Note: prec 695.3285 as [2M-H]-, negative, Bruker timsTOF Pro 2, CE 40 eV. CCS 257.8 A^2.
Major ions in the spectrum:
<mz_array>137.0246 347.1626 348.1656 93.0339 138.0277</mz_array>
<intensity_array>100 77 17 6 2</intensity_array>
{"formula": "C18H24N2O5", "fragments": "347.1626 C18H23N2O5-, 137.0246 C7H5O3-, 93.0339 C6H5O-", "groups": "carboxylic acid; amide; benzene ring; piperidine", "smiles": "CCC(=O)N1CCCC(C(=O)NCCOc2ccc(C(=O)O)cc2)C1", "name": "4-{2-[(1-propanoylpiperidin-3-yl)formamido]ethoxy}benzoic acid"}
